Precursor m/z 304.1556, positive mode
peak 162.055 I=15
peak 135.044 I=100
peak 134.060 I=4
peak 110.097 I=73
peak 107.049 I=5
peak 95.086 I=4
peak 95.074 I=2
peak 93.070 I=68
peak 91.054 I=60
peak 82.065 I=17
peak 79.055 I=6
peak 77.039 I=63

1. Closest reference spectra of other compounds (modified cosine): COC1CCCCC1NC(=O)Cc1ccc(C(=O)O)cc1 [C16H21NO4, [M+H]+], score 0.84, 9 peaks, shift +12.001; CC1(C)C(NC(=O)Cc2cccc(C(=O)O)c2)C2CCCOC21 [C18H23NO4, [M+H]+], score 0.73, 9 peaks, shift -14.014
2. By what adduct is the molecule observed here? [M+H]+
3. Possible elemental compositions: C18H17N5 (-0.2 ppm), C17H21NO4 (+4.2 ppm), C12H19F2N5O2 (-7.8 ppm), C12H21F4NO3 (+8.5 ppm); 24 CHNOPSFCl formulas within 10 ppm
4. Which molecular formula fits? C17H21NO4
5. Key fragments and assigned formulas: 162.055 C9H8NO2+; 135.044 C8H7O2+; 110.097 C7H12N+; 93.070 C7H9+; 91.054 C7H7+; 82.065 C5H8N+; 79.055 C6H7+; 77.039 C6H5+
6. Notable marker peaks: 91.054 = benzyl/tropylium; 77.039 = phenyl
7. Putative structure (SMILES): COC1CC(NC(=O)Cc2cccc(C(=O)O)c2)C12CCC2
8. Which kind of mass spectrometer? Bruker timsTOF Pro 2
9. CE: 40 eV
10. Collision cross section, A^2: 175.4
